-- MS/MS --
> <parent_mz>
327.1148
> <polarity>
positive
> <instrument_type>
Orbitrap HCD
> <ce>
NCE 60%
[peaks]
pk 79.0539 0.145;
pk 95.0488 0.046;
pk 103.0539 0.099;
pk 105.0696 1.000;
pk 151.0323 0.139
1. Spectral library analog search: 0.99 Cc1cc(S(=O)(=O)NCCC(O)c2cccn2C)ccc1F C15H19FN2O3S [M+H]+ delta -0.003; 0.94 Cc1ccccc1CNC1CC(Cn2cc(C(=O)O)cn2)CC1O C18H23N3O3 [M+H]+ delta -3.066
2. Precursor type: [M+H]+
3. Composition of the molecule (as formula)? C18H18N2O2S
4. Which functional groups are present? carboxylic acid, thioether, benzene ring, imidazole
5. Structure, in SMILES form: O=C(O)CCn1c(SCCc2ccccc2)nc2ccccc21
